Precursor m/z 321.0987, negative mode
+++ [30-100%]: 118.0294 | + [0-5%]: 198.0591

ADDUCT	[M-H]-
NEUTRAL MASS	322.1066
FORMULA	C17H14N4O3
FRAGMENTS	118.0294 C7H4NO-
SMILES	N#Cc1cccc(OCc2ccoc2C(=O)NCc2cc[nH]n2)c1
INSTRUMENT	Bruker timsTOF Pro 2
COLLISION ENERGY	20 eV
CCS	184.5
